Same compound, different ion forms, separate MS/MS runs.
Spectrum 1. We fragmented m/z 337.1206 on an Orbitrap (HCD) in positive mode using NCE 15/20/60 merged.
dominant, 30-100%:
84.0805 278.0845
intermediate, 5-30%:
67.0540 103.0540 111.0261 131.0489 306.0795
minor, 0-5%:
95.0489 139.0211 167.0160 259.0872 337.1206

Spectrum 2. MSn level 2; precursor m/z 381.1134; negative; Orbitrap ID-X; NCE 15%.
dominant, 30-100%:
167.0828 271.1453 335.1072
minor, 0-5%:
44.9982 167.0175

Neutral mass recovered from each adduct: 336.1133 from 337.1206 as [M+H]+, 336.1152 from 381.1134 as [M+HCOO]-.
{"formula": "C16H20N2O4S", "fragments": "from the [M+HCOO]- precursor, 335.1072 C16H19N2O4S-, 271.1453 C16H19N2O2-, 167.0828 C8H11N2O2-, 167.0175 C8H7O2S-", "smiles": "N(C(=O)C1Cc2ccccc2S1(=O)=O)C1(C(=O)NC)CCCC1"}
